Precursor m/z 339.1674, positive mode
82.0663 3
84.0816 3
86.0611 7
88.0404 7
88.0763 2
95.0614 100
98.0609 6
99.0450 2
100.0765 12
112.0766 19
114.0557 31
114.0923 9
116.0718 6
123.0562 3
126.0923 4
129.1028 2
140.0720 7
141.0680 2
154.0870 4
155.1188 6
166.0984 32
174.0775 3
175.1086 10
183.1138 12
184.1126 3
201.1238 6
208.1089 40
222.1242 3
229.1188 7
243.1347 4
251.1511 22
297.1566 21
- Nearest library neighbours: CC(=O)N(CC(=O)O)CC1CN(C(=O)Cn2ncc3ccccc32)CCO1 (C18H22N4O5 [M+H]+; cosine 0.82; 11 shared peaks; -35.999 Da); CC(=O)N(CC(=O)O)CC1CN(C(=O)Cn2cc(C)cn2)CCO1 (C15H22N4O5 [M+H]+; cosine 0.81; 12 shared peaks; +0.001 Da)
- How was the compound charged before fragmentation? [M+H]+
- Formula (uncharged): C15H22N4O5
- Can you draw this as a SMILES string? CC(C(=O)N1CCOC(CN(CC(=O)O)C(C)=O)C1)n1cccn1
- Instrument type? Bruker timsTOF Pro 2
- Collision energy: 40 eV
- Collision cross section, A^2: 171.7
